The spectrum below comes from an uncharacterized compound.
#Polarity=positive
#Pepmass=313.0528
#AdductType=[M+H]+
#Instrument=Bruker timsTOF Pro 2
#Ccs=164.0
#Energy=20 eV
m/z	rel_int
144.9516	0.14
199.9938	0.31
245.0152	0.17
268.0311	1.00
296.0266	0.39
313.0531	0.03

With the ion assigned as [M+H]+, the free molecule has mass 313.0528 - 1.0073 = 312.0455.
With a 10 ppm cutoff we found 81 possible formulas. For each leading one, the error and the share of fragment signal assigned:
C8H14FN4O4PS -0.7 ppm, 100%
C9H14ClFN4O3S -1.3 ppm, 100%
C9H16N2O6S2 +1.7 ppm, 100%
C12H13ClN4O2S +2.4 ppm, 100%
C11H13N4O3PS +3.0 ppm, 100%
Coverage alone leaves C12H13ClN4O2S and C9H16N2O6S2 tied. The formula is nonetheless C12H13ClN4O2S (+2.4 ppm, RDBE 8).
Main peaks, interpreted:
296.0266 C12H11ClN3O2S+, loss of ammonia (H3N)
268.0311 C11H11ClN3OS+, loss of formamide (or NH3 + CO) (CH3NO)
245.0152 C9H10ClN2O2S+, loss of C3H4N2
199.9938 C8H7ClNOS+, loss of C4H7N3O
144.9516 C5H2ClOS+, loss of C7H12N4O
Parts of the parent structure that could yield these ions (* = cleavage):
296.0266 *C(=O)C(C)(Cn1cccn1)NC(=O)c1cscc1Cl
268.0311 *C(C)(Cn1cccn1)NC(=O)c1cscc1Cl
245.0152 *CC(C)(NC(=O)c1cscc1Cl)C(N)=O
199.9938 *CC(*)(C)NC(=O)c1cscc1Cl
Solution: 2-[(4-chlorothiophen-3-yl)formamido]-2-methyl-3-(1H-pyrazol-1-yl)propanamide (C12H13ClN4O2S), SMILES CC(Cn1cccn1)(NC(=O)c1cscc1Cl)C(N)=O.
